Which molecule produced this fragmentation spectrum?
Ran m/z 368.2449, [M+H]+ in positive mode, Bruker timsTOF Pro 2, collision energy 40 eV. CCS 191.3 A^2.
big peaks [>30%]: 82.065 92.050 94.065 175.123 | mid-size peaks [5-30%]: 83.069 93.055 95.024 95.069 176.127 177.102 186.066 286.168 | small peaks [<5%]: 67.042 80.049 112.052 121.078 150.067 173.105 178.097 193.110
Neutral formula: C21H29N5O. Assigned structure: O=C(NC1CCN(Cc2cccnc2)CC1)c1ccn(C2CCCCC2)n1.
